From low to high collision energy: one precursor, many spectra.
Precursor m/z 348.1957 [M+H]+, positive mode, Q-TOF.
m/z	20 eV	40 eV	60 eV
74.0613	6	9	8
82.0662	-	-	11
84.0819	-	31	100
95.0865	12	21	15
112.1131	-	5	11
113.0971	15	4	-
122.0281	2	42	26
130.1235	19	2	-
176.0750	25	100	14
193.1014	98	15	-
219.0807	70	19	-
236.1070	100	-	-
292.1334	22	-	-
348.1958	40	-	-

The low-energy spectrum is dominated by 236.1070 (C8H18N3O3S+), the high-energy spectrum by 84.0819 (C5H10N+).
1. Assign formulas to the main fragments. 292.1334 C11H22N3O4S+, 236.1070 C8H18N3O3S+, 219.0807 C8H15N2O3S+, 176.0750 C7H14NO2S+, 130.1235 C7H16NO+, 122.0281 C3H8NO2S+, 113.0971 C7H13O+, 112.1131 C7H14N+
2. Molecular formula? C15H29N3O4S
3. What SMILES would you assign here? CCS(=O)(=O)N1CCC(NC(=O)NC2CCOC(C)(C)C2)CC1
4. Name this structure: 1-(2,2-dimethyloxan-4-yl)-3-[1-(ethanesulfonyl)piperidin-4-yl]urea
